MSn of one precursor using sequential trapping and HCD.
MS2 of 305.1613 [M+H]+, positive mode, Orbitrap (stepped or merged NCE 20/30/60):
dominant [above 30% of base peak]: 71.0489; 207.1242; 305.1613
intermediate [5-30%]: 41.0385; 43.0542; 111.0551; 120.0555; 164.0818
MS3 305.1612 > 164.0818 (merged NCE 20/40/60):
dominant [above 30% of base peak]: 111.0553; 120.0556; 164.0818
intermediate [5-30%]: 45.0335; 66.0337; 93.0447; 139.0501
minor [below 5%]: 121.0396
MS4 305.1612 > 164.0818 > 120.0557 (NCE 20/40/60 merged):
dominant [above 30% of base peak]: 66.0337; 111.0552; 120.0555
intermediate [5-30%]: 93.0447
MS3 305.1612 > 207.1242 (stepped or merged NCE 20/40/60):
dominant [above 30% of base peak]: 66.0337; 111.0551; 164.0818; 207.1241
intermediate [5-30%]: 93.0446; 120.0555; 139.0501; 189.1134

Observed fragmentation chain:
C15H21N4O3+ -(C7H11NO2)-> C8H10N3O+ -(C2H4O)-> C6H6N3+
C15H21N4O3+ -(C5H6O2)-> C10H15N4O+
What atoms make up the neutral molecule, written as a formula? C15H20N4O3. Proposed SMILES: C1(C(=O)N2CCN(C(=O)c3cncc(C)n3)CC2)CCCO1.
